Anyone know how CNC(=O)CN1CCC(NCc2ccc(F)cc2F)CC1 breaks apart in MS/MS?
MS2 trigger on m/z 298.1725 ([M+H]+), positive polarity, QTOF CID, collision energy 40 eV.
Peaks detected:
strong (>30%): 96.0811
medium (5-30%): 155.1183 127.0357 124.0760 101.0711 84.0812
weak (<5%): 196.0941
